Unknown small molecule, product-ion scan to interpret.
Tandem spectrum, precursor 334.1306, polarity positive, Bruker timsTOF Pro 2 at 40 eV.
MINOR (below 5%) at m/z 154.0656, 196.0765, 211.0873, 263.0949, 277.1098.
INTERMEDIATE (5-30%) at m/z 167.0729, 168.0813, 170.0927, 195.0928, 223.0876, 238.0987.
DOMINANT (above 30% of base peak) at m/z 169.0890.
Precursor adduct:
[M+H]+
What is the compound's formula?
C18H15N5O2
Suggested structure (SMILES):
Cc1nc(Cc2noc(-c3cc(C4CC4)nc4ccccc34)n2)no1
